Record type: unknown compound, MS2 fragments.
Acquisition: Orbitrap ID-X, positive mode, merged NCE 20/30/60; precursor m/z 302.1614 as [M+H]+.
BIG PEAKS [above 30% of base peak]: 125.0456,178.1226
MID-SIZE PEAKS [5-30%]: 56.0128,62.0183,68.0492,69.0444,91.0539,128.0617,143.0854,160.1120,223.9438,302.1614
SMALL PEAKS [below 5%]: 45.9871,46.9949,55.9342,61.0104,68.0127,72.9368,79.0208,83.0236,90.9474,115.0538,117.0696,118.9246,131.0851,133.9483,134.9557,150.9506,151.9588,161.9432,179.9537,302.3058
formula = C15H19N5O2
groups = alcohol, urea, benzene ring, pyrrolidine
smiles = Cn1nncc1NC(=O)N1CC(O)C(Cc2ccccc2)C1
name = rac-(3R,4S)-3-benzyl-4-hydroxy-N-(1-methyl-1H-1,2,3-triazol-5-yl)pyrrolidine-1-carboxamide
